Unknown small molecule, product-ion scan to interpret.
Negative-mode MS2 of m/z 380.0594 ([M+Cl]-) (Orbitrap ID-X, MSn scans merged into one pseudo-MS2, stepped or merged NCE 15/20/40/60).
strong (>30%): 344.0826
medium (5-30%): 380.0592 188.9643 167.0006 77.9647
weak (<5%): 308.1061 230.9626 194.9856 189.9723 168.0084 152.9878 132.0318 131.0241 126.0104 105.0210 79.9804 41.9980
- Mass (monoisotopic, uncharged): 345.0914
- Precursor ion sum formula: C14H20Cl2N3O3S-
- Main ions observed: 344.0826 C14H19ClN3O3S-; 167.0006 C7H4ClN2O-; 131.0241 C7H3N2O-; 77.9647 NO2S-; 41.9980 CNO-
- formula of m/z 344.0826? C14H19ClN3O3S-
- Which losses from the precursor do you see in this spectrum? ClH (hydrogen chloride) to 344.0826
- Do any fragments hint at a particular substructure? 41.9980 = cyanate
- Formula: C14H20ClN3O3S
- Rings/DBs: 6
- What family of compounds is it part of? Benzene and substituted derivatives / Benzenesulfonamides
- What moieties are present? amide, sulfonamide, benzene ring, piperidine, aryl chloride
- Which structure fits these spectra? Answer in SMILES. NS(=O)(=O)c1cc(C(=O)NN2C(C)CCCC2C)ccc1Cl
- What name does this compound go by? clopamide
